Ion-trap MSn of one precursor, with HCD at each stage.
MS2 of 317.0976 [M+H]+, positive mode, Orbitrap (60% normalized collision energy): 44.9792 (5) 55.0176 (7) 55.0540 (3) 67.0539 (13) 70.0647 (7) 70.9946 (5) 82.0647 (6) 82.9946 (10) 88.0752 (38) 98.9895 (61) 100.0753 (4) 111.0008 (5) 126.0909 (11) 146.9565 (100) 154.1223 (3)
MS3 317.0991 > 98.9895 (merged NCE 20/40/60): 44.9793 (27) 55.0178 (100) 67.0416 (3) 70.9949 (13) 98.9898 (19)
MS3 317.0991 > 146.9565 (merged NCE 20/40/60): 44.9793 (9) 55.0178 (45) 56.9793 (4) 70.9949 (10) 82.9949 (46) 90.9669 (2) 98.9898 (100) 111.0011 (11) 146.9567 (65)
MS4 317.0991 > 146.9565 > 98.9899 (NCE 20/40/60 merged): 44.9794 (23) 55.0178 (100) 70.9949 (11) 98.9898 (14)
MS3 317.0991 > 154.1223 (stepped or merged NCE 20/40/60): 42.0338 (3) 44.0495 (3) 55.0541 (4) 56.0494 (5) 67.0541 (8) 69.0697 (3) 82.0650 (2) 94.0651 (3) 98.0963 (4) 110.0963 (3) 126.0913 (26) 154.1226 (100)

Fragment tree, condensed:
C13H21N2O3S2+ -(C9H18N2O)-> C4H3O2S2+ -(OS)-> C4H3OS+
C13H21N2O3S2+ -(C4H5NO2S2)-> C9H16NO+
{"formula": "C13H20N2O3S2", "smiles": "O=S(=O)(NCC1(N2CCOCC2)CCC1)c1cccs1"}
